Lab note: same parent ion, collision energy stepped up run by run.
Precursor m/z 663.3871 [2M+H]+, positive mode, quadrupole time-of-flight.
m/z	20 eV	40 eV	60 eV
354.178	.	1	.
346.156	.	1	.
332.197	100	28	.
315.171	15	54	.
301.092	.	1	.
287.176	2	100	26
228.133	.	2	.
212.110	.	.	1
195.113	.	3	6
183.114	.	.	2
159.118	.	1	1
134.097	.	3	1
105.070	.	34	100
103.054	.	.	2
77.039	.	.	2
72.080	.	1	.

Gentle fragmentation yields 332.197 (C18H26N3O3+) as the main ion, while stronger fragmentation makes 105.070 (C8H9+) the main ion.
Q: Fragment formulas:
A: 332.197 C18H26N3O3+, 315.171 C18H23N2O3+, 287.176 C17H23N2O2+, 105.070 C8H9+
Q: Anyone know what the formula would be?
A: C18H25N3O3
Q: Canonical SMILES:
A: Cc1ccc(CN2CC(C(=O)NC(C(N)=O)C(C)C)CC2=O)cc1
